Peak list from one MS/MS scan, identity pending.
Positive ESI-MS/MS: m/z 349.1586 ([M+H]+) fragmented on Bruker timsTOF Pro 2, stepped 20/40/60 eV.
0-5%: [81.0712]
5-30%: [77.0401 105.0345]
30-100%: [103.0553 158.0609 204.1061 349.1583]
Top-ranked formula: C18H24N2O3S
Which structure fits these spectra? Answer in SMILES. c1ccccc1-c1cnc(CN(C)C2CCCCC2S(C)(=O)=O)o1
